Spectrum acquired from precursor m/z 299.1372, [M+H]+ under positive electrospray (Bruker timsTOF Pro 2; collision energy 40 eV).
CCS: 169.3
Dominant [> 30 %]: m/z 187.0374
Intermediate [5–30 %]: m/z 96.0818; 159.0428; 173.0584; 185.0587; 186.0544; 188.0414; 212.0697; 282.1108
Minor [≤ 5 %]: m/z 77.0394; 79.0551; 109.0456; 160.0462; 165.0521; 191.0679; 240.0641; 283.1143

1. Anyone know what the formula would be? C15H17F3N2O
2. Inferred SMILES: C(N)C12CC(CN1C(=O)c1ccc(C)c(C(F)(F)F)c1)C2
